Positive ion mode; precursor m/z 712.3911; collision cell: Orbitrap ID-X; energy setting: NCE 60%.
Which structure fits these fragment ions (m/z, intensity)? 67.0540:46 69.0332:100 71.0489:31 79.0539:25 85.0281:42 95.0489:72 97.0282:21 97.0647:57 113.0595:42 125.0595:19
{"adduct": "[M+NH4]+", "formula": "C36H54O13", "class": "Steroid lactones", "smiles": "COC1CC(OC2CCC3(C=O)C(CCC4C3CCC3(C)C(C5=CC(=O)OC5)CCC43O)C2)OC(C)C1OC1OC(CO)C(O)C(O)C1O", "name": "Boivinide c", "reported_from": "Strophanthus boivinii"}
